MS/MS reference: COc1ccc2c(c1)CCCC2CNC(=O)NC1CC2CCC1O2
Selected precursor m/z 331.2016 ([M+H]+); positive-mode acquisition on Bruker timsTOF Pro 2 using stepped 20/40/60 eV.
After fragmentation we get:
LARGE (30-100%): m/z 114.092,175.113
MEDIUM (5-30%): m/z 79.054,91.055,97.065,116.050,121.065,145.065,146.073,147.080,160.089,331.202
Collision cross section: 179.3
